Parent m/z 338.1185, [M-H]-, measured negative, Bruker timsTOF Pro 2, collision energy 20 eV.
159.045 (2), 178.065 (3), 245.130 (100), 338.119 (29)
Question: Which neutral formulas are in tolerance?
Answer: C15H21N3O4S (+1.5 ppm), C16H17N7S (-2.5 ppm), C19H13N7 (+7.5 ppm); 59 CHNOPSFCl formulas within 10 ppm
Question: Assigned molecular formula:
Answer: C15H21N3O4S
Question: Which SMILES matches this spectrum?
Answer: CNS(=O)(=O)N1CCN(C(=O)C2COc3ccccc3C2)CC1
